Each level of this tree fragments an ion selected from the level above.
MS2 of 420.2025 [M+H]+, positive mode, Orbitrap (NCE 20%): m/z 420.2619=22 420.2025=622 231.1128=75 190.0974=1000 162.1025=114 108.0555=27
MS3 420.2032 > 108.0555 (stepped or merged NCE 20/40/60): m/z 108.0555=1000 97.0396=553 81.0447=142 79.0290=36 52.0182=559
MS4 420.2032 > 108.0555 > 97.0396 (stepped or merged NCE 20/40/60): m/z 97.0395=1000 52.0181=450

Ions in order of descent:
C23H26N5O3+ -(C18H20N2O3)-> C5H6N3+
{"formula": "C23H25N5O3", "smiles": "COc1cc(OC)cc(-c2cccc(NC(=O)C3CCN(c4cnccn4)CC3)n2)c1"}
